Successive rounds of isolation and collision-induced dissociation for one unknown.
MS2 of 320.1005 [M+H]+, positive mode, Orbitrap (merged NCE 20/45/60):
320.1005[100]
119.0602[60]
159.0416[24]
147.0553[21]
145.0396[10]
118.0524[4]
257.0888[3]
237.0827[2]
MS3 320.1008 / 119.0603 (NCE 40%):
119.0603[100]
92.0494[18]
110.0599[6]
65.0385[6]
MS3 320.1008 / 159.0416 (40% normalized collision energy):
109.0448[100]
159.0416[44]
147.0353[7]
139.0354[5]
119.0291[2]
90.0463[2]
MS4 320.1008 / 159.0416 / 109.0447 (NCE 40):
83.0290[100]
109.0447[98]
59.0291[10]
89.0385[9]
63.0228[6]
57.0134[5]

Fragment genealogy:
C16H13F3N3O+, minus C9H6F3NO gives C7H7N2+
C16H13F3N3O+, minus C8H7N3O gives C8H6F3+, minus CF2 gives C7H6F+
Question: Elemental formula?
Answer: C16H12F3N3O
Question: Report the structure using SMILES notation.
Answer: c1ccc2c(C(=O)NCc3cccc(C(F)(F)F)c3)c[nH]c2n1
Question: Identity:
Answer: N-{[3-(TRIFLUOROMETHYL)PHENYL]METHYL}-1H-PYRROLO[2,3-B]PYRIDINE-3-CARBOXAMIDE
